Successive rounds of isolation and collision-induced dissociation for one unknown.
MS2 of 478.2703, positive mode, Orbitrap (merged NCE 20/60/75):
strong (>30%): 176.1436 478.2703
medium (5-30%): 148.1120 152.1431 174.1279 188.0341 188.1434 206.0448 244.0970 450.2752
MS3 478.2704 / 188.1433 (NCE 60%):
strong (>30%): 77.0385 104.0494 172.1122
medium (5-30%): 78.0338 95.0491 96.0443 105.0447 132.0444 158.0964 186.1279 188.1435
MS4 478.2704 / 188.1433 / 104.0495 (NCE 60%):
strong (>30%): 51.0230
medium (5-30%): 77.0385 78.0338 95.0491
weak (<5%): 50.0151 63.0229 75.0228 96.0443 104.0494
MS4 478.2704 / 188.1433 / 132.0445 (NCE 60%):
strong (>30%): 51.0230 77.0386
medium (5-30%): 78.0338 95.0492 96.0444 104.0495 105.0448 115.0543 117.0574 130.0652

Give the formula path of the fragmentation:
C28H36N3O4+, minus C15H18N2O4 gives C13H18N+, minus C6H12 gives C7H6N+
Q: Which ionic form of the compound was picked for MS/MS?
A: [M+H]+
Q: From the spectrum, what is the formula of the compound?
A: C28H35N3O4
Q: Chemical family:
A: Organoheterocyclic compounds > Benzopyrans > 1-benzopyrans
Q: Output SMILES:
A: CC1CCN2CC34CC5(C(=O)Nc6c5ccc5c6C(=O)CC(C)(C)O5)C(C)(C)C3CC12C(=O)N4C
